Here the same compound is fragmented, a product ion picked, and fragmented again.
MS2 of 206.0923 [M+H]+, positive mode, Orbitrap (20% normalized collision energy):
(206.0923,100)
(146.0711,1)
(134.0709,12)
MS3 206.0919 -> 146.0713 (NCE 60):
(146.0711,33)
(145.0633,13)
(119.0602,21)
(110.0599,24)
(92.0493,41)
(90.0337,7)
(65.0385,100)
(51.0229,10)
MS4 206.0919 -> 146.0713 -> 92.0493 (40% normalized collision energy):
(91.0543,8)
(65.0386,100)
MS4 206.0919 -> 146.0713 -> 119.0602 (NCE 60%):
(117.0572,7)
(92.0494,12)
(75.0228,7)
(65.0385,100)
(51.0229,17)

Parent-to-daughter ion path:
C10H12N3O2+ -(C2H4O2)-> C8H8N3+ -(C2H2N2)-> C6H6N+
C10H12N3O2+ -(C2H4O2)-> C8H8N3+ -(CHN)-> C7H7N2+
1. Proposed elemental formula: C10H11N3O2
2. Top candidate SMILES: Cc1cnc2nn(CCC(=O)O)cc2c1
